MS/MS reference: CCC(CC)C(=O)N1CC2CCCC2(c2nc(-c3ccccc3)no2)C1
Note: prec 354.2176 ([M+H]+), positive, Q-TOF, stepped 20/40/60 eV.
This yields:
MZ = np.array([354.2187, 256.1454, 208.1701, 138.0920, 110.0971, 93.0706, 81.0705])
h = np.array([696, 999, 32, 55, 334, 20, 57])
ann = ["C21H28N3O2+", "C15H18N3O+", "C13H22NO+", "C8H12NO+", "C7H12N+", "C7H9+", "C6H9+"]
CCS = 184.1
